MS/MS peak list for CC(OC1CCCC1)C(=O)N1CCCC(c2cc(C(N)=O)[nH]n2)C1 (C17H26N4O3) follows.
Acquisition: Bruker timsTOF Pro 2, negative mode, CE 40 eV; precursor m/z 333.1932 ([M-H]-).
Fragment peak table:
333.1933 | 3 (C17H25N4O3-) / 290.1873 | 7 (C16H24N3O2-) / 193.1086 | 30 (C9H13N4O-) / 150.1039 | 100 (C8H12N3-) / 81.0462 | 2 (C4H5N2-)
